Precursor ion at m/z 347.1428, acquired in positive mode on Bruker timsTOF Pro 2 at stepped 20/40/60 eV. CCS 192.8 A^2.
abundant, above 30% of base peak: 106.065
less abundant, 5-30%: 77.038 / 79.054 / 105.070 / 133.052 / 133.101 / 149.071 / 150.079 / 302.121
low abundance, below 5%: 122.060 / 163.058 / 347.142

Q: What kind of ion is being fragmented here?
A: [M+H]+
Q: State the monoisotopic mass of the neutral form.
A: 346.1351
Q: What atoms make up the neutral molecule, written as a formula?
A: C18H22N2O3S
Q: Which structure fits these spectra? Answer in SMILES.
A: CCc1cccc(CC)c1S(=O)(=O)Nc1ccc(CC(N)=O)cc1
Q: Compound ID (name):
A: 2-[4-(2,6-diethylbenzenesulfonamido)phenyl]acetamide
